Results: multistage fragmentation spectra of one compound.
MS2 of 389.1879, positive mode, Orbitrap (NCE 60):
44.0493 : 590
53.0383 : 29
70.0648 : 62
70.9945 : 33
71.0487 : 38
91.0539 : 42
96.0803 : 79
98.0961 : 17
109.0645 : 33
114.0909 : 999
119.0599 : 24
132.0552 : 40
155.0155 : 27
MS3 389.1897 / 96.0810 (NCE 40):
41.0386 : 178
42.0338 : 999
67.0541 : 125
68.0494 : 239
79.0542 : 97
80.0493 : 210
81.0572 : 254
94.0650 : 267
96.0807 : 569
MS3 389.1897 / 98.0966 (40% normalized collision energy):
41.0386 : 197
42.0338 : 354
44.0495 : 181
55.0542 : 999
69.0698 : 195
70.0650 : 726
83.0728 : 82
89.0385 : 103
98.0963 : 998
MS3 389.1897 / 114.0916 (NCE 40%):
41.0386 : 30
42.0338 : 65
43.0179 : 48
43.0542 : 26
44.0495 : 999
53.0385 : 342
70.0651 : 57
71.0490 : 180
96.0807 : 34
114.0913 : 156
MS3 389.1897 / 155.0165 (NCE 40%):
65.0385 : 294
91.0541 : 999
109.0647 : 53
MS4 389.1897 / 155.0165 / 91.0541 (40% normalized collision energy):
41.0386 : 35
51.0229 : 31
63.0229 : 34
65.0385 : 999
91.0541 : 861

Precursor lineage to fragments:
C21H29N2O3S+, minus C15H19NO3S gives C6H10N+
C21H29N2O3S+, minus C15H17NO3S gives C6H12N+
C21H29N2O3S+, minus C15H17NO2S gives C6H12NO+
C21H29N2O3S+, minus C14H22N2O gives C7H7O2S+, minus O2S gives C7H7+
What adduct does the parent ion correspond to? [M+H]+. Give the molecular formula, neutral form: C21H28N2O3S. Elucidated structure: c1cccc(C(CCN2CCC(O)CC2)NS(=O)(=O)c2ccc(C)cc2)c1.
